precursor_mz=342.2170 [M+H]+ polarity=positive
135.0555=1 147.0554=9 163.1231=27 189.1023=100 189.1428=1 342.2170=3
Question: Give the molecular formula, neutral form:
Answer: C20H27N3O2
Question: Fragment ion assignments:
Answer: 189.1023 C11H13N2O+; 163.1231 C10H15N2+; 147.0554 C8H7N2O+
Question: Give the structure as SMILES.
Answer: O=C(Nc1ccccc1N1CCCC1)NC1C2CCOC2C12CCC2
Question: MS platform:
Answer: Orbitrap ID-X
Question: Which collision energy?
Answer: NCE 30%
